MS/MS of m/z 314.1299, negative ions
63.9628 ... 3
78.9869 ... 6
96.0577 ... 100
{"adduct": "[M-H]-", "formula": "C12H21N5O3S", "precursor_ion": "C12H20N5O3S-", "fragments": "96.0577 C4H6N3-, 78.9869 CH3O2S-, 63.9628 O2S-", "smiles": "Cc1nc(C)n(C2CCCN(C(=O)CNS(C)(=O)=O)C2)n1", "instrument": "Bruker timsTOF Pro 2", "collision_energy": "60 eV", "ccs": "172.2"}
